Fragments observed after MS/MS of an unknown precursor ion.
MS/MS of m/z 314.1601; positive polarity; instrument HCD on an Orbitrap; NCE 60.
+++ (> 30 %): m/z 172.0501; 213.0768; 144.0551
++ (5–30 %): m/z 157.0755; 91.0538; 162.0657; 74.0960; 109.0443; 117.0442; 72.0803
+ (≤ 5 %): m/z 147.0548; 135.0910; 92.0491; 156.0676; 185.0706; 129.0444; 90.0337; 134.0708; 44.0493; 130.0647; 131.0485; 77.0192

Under [M+H]+, neutral M equals 314.1601 - 1.0073 = 313.1528 Da.
Candidate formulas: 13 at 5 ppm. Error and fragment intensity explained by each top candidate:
C11H20ClN9 -0.6 ppm, 69%
C16H19N5O2 -3.4 ppm, 98%
C8H21ClFN9O -4.3 ppm, 60%
C14H18F3N5 +4.4 ppm, 42%
Most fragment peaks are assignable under C16H19N5O2, so it is kept (-3.4 ppm, RDBE 10).
Going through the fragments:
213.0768 C11H9N4O+, loss of C5H11NO
74.0960 C4H12N+, loss of C12H8N4O2
72.0803 C4H10N+, loss of C12H10N4O2
Fragment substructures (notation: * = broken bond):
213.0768 *Cn1c(=O)c2nnc(C)n2c2ccccc21
74.0960 *N(CC)CC
72.0803 *N(CC)CC
Formula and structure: C16H19N5O2; CCN(CC)C(=O)Cn1c(=O)c2nnc(C)n2c2ccccc21
